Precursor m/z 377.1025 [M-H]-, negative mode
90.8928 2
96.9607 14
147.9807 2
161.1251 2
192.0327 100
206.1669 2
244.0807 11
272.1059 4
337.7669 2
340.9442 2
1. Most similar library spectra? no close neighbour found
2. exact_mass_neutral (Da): 378.1095
3. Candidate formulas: C12H16F2N6O6 (-0.4 ppm), C17H19ClN4O4 (+0.8 ppm), C15H20F6O2S (+2.5 ppm), C18H14N6O4 (+5.6 ppm), C19H15FN6S (+9.2 ppm); 148 CHNOPSFCl formulas within 10 ppm
4. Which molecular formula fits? C17H19ClN4O4
5. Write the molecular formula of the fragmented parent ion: C17H18ClN4O4-
6. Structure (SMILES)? c1cc(Cl)ccc1-n1nc(C(=O)N(CC(=O)O)C2CCOCC2)nc1C
7. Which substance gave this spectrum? 2-{1-[1-(4-chlorophenyl)-5-methyl-1H-1,2,4-triazol-3-yl]-N-(oxan-4-yl)formamido}acetic acid
8. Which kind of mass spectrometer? Bruker timsTOF Pro 2
9. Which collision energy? 40 eV
10. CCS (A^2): 201.5
